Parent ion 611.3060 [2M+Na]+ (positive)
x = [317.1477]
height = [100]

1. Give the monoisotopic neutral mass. 294.1580
2. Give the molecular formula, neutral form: C15H22N2O4
3. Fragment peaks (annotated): 317.1477 C15H22N2NaO4+
4. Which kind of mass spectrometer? Bruker timsTOF Pro 2
5. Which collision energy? 40 eV
6. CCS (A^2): 238.6
